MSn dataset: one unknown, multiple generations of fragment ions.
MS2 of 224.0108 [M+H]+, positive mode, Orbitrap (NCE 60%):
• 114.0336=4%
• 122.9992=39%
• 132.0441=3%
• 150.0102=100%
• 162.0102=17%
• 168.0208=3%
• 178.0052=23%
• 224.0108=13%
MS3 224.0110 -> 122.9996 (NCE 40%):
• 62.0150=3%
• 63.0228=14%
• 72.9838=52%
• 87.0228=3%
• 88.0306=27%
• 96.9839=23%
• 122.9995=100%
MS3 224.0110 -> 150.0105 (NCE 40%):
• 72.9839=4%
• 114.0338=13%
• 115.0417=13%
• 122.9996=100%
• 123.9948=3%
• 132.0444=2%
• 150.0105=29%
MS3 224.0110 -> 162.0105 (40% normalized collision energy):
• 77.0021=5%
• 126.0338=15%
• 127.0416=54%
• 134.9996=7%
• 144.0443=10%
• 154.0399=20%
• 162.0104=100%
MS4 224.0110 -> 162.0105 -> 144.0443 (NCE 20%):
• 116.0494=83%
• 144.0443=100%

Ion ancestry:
C10H7ClNO3+ -(C2H2O3)-> C8H5ClN+
C10H7ClNO3+ -(CH2O3)-> C9H5ClN+
FORMULA: C10H6ClNO3
SMILES: O=C(O)c1c[nH]c2ccc(Cl)cc2c1=O
